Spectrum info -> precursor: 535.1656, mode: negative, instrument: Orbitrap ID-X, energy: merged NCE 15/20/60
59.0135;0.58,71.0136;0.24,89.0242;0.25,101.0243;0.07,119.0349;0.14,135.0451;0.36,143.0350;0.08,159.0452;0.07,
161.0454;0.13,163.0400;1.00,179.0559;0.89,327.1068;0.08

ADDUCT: [M+HCOO]-
CANDIDATE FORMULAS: C21H30O13 (-2.5 ppm), C15H28F2N6O8S (+3.4 ppm), C18H24F6N4O5 (+4.7 ppm), C17H31N8O3PS2 (-4.9 ppm); 187 CHNOPSFCl formulas within 5 ppm
FORMULA: C21H30O13
CLASS: Prenol lipids / Terpene glycosides
NP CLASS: Terpenoids > Monoterpenoids > Iridoids monoterpenoids
NAME: Teucardoside
SMILES: OC1C(O)C(C)OC(OC23C=COC(OC4OC(CO)C(O)C(O)C4O)C2C(C)=CC3=O)C1O
MAIN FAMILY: Lamiaceae
